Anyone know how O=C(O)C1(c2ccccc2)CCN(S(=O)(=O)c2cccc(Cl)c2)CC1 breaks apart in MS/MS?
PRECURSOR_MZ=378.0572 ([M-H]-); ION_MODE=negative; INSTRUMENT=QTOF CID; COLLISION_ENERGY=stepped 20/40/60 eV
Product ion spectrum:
- above 30% of base peak: 334.067 [C17H17ClNO2S-], 174.963 [C6H4ClO2S-], 111.000 [C6H4Cl-]
- 5-30%: 335.048, 63.962 [O2S-]
- below 5%: 224.074 [C11H14NO2S-]
